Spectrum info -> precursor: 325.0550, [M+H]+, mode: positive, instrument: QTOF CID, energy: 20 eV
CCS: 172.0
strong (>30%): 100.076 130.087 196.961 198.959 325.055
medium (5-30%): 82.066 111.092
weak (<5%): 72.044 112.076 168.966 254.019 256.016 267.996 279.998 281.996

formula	C14H17BrN2O2
name	1-(3-bromo-5-methylbenzoyl)-N-ethylazetidine-3-carboxamide
smiles	CCNC(=O)C1CN(C(=O)c2cc(C)cc(Br)c2)C1
